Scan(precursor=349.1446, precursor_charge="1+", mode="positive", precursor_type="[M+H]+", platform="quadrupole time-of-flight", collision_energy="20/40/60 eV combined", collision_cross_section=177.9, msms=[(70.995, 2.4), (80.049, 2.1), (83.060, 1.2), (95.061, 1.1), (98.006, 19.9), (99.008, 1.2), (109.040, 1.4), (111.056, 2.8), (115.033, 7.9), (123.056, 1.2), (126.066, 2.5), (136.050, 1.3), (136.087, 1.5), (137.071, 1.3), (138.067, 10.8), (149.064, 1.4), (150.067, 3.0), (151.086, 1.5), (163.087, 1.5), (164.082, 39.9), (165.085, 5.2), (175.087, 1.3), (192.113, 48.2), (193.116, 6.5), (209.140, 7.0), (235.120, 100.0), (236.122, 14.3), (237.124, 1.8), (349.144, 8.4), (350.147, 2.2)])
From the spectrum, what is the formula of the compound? C15H20N6O2S. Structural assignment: Cn1ccnc(N2CCCC(NC(=O)NCc3cscn3)C2)c1=O.
